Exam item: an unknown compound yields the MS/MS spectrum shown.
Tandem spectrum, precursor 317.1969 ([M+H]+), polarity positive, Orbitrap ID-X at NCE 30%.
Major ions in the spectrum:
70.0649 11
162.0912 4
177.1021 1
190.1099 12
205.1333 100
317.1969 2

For [M+H]+ the neutral molecule weighs 317.1969 - 1.0073 = 316.1896.
Elemental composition C17H24N4O2 (-1.0 ppm, RDBE 8), picked from 12 formulas within 5 ppm.
Can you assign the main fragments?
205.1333 C12H17N2O+, loss of C5H8N2O
190.1099 C11H14N2O+, loss of C6H11N2O
162.0912 C10H12NO+, loss of C7H13N3O
70.0649 C4H8N+, loss of C13H17N3O2
Q: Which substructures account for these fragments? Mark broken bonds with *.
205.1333 *CN1CCN(c2ccccc2OC)CC1
190.1099 *N1CCN(c2ccccc2OC)CC1
Thus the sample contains 1-(2-methoxyphenyl)-4-{[3-(propan-2-yl)-1,2,4-oxadiazol-5-yl]methyl}piperazine (C17H24N4O2), drawn as COc1ccccc1N1CCN(Cc2nc(C(C)C)no2)CC1.
